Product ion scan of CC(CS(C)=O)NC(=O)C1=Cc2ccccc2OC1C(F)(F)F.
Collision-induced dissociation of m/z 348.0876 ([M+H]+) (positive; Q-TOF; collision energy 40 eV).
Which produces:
tall (above 30% of base peak): 177.035	227.032	284.090 [C14H13F3NO2+]. medium (5-30%): 133.045	163.036 [C10H5F2+]	183.042 [C10H6F3+]	199.037 [C10H6F3O+]	206.042 [C8H7F3NO2+]	226.048 [C11H7F3NO+]. short (below 5%): 157.065 [C11H9O+]	171.042 [C9H6F3+]	182.034 [C10H5F3+]	207.026	214.087 [C8H15F3NS+]	215.094	267.087.
Collision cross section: 172.5
